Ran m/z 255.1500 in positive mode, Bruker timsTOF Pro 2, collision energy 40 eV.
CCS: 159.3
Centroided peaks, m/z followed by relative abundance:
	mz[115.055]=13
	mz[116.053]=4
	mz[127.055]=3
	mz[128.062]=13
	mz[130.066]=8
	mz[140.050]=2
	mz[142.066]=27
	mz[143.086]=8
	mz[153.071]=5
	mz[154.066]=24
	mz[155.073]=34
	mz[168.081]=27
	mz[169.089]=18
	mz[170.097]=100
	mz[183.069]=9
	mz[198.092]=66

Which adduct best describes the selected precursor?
[M+H]+
Monoisotopic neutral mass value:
254.1419
Assign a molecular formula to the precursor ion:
C16H19N2O+
Fragmentation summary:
198.092 C13H12NO+; 170.097 C12H12N+; 155.073 C11H9N+
m/z 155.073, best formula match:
C11H9N+
What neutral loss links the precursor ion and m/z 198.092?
C3H7N
Composition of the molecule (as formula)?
C16H18N2O
Ring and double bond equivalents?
9
Moieties:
amide; benzene ring; pyridine
Candidate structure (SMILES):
CCc1nc2ccccc2c(C)c1C(=O)NC1CC1
